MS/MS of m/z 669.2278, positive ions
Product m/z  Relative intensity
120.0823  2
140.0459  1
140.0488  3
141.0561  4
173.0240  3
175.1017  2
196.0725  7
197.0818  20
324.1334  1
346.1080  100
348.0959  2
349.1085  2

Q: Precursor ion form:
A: [2M+Na]+
Q: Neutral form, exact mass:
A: 323.1191
Q: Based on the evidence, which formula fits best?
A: C16H21NO4S
Q: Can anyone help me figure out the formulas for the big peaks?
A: 346.1080 C16H21NNaO4S+, 196.0725 C11H11NNaO+, 140.0488 C10H6N+
Q: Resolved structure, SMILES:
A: C1CN(C(=O)C(C)S(=O)(=O)CC2CCCO2)c2ccccc21
Q: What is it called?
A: 1-(2,3-dihydro-1H-indol-1-yl)-2-[(oxolan-2-yl)methanesulfonyl]propan-1-one
Q: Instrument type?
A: Bruker timsTOF Pro 2
Q: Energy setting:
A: 60 eV
Q: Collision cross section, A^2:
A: 249.0
